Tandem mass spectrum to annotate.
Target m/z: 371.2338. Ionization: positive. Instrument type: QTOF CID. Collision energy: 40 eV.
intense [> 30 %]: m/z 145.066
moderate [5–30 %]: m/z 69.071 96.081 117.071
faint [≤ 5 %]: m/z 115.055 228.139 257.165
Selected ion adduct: [M+H]+. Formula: C22H30N2O3. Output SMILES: C=CC(C)(C)C(=O)N1CCC(O)(CNC(=O)c2cccc3c2CCC3)CC1. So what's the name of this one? N-{[1-(2,2-dimethylbut-3-enoyl)-4-hydroxypiperidin-4-yl]methyl}-2,3-dihydro-1H-indene-4-carboxamide.
